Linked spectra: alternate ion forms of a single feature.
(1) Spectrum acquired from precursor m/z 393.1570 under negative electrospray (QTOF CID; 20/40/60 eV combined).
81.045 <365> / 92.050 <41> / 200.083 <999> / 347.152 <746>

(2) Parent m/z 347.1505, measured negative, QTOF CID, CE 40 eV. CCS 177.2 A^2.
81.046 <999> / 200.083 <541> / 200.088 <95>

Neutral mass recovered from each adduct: 348.1588 from 393.1570 as [M+HCOO]-; 348.1578 from 347.1505 as [M-H]-.
- Formula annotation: C20H20N4O2
- Assign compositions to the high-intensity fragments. from the [M-H]- precursor, 200.083 C11H10N3O-, 81.046 C4H5N2-
- Compound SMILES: Cc1ncc(C(=O)NCCc2cccc(C(N)=O)c2)n1-c1ccccc1
